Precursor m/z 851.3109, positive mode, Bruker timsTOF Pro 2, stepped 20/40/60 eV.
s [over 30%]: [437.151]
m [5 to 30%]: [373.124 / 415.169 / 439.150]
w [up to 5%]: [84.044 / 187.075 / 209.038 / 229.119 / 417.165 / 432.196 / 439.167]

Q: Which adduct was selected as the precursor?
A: [2M+Na]+
Q: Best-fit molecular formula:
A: C22H26N2O4S
Q: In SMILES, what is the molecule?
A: CC(C)c1ccc2c(c1)C1(CCO2)CC1C(=O)NCc1cccc(S(N)(=O)=O)c1
